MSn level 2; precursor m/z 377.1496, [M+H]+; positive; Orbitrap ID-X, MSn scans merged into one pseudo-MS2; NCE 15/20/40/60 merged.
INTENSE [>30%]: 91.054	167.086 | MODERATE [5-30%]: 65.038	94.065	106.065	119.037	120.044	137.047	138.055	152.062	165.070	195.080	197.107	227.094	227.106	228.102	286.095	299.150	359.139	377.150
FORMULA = C22H20N2O4
SMILES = COc1cccc(C=NNc2ccccc2C(=O)O)c1OCc1ccccc1
